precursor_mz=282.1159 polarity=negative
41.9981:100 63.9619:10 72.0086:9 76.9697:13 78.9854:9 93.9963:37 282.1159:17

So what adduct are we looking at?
[M-H]-
Neutral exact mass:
283.1242
Neutral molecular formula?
C14H21NO3S
Diagnostic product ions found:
41.9981 = cyanate
Class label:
Prenol lipids / Monoterpenoids
Q: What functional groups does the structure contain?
amide; sulfonamide; benzene ring
Can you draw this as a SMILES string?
CC(C(=O)NS(C)(=O)=O)c1ccc(CC(C)C)cc1
Which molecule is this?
reparixin
MS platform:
Orbitrap ID-X
CE:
NCE 45
